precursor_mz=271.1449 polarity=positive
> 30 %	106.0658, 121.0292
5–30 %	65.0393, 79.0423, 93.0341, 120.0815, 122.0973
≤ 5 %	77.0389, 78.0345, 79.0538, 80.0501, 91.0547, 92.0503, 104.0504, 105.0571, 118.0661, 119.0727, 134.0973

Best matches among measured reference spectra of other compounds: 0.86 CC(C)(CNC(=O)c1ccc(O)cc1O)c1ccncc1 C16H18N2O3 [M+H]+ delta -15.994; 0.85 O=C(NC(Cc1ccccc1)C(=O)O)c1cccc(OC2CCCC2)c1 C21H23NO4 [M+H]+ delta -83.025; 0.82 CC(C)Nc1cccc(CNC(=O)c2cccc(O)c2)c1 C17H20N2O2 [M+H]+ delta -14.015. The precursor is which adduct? [M+H]+. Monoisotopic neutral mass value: 270.1368. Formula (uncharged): C16H18N2O2. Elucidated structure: CC(C)(CNC(=O)c1ccccc1O)c1ccncc1. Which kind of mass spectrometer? Bruker timsTOF Pro 2. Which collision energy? 60 eV. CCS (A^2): 163.4.
